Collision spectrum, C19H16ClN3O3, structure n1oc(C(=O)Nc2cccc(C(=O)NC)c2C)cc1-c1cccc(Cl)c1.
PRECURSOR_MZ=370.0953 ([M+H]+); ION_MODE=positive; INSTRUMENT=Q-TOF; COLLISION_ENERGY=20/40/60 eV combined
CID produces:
Major [> 30 %] | 178.0061,339.0541
Moderate [5–30 %] | 104.0499,111.0000,122.9998,132.0448,150.0110,160.0400
Minor [≤ 5 %] | 75.0229,77.0385,91.0545,106.0654,134.0606,139.0000,146.0607,370.0955
Ion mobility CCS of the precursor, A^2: 201.1
